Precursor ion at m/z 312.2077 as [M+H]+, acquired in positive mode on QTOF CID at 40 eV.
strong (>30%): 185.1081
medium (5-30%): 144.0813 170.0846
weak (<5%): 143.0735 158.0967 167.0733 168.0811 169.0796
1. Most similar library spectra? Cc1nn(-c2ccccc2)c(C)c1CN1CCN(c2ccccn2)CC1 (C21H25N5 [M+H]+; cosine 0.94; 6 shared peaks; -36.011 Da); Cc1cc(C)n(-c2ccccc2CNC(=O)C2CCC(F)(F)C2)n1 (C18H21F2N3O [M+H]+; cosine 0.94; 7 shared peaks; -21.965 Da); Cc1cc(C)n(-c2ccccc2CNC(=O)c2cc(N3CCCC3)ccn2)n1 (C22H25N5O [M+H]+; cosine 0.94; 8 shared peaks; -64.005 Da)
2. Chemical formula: C19H25N3O
3. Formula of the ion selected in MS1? C19H26N3O+
4. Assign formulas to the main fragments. 185.1081 C12H13N2+; 170.0846 C11H10N2+; 144.0813 C10H10N+
5. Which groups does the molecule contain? amide; benzene ring; pyrazole
6. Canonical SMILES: Cc1cc(C)n(-c2ccccc2CNC(=O)CCC2CCC2)n1
